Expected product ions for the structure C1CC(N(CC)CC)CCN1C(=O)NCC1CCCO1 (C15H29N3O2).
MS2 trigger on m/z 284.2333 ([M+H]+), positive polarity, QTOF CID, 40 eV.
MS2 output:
# >30%
84.0809 [C5H10N+],155.1183 [C8H15N2O+]
# 5-30%
67.0545 [C5H7+],110.0601 [C6H8NO+],112.1121 [C7H14N+]
# <5%
74.0967 [C4H12N+],82.0657 [C5H8N+],83.0494 [C5H7O+],99.1047 [C6H13N+],100.0763 [C5H10NO+],128.0705 [C6H10NO2+],138.1274 [C9H16N+],183.1490 [C10H19N2O+]
